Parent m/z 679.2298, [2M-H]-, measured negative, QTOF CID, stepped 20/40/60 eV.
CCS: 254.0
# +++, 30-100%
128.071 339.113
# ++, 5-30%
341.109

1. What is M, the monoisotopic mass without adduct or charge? 340.1190
2. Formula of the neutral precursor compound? C16H21ClN2O4
3. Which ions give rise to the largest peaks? 339.113 C16H20ClN2O4-; 128.071 C6H10NO2-
4. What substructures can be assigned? carboxylic acid; methoxy; urea; benzene ring; piperidine; aryl chloride
5. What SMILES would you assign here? COc1cc(CCNC(=O)N2CCCC(C(=O)O)C2)ccc1Cl
